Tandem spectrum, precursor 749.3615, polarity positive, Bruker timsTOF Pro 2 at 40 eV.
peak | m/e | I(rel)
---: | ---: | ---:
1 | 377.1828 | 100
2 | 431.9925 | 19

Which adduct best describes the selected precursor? [2M+H]+. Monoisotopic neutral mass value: 374.1776. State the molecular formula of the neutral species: C19H26N4O2S.
